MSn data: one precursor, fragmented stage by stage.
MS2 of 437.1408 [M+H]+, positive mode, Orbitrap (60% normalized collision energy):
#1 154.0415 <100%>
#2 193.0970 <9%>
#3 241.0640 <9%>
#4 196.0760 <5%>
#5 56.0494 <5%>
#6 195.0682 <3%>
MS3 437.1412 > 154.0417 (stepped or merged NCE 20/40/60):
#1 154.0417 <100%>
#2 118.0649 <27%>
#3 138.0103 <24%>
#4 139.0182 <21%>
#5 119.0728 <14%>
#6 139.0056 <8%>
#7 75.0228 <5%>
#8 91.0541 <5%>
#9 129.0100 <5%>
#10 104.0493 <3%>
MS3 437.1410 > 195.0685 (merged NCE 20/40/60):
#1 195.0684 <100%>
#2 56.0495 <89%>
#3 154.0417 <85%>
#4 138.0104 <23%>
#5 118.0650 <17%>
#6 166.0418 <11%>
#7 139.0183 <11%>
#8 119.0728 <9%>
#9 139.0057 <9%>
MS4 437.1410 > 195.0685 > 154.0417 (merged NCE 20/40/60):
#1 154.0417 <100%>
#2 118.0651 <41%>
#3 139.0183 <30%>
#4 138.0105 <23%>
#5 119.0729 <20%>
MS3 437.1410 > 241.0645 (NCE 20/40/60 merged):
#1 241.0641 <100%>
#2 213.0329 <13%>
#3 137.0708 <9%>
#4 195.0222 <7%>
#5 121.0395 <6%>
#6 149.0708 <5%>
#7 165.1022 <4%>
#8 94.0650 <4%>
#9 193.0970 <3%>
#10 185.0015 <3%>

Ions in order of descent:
C20H26ClN4O3S+ -(C12H17N3O3S)-> C8H9ClN+
C20H26ClN4O3S+ -(C10H14N2O3S)-> C10H12ClN2+ -(C2H3N)-> C8H9ClN+
Formula:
C20H25ClN4O3S
What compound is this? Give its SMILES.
CCN1CCCn2cc(S(=O)(=O)N3CCN(c4ccc(Cl)cc4)CC3)cc2C1=O
Compound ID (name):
8-{[4-(4-CHLOROPHENYL)PIPERAZIN-1-YL]SULFONYL}-2-ETHYL-1H,2H,3H,4H,5H-PYRROLO[1,2-A][1,4]DIAZEPIN-1-ONE
